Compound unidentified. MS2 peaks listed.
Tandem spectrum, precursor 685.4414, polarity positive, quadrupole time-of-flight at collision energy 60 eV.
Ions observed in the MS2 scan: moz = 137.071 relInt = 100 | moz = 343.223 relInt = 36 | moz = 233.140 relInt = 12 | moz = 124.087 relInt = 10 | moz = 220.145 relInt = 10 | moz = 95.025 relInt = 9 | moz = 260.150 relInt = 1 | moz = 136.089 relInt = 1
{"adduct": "[2M+H]+", "formula": "C18H26N6O", "smiles": "Cc1ccc(N(C)C2CCN(C(=O)c3cnn(C(C)C)c3)CC2)nn1"}
